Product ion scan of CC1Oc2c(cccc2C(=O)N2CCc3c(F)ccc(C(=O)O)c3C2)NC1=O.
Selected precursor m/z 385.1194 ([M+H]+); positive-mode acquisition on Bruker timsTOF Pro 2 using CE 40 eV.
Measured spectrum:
mz,intensity,formula
119.049,37,C8H7O+
136.040,61,C7H6NO2+
162.056,154,
172.040,87,C10H6NO2+
190.051,999,
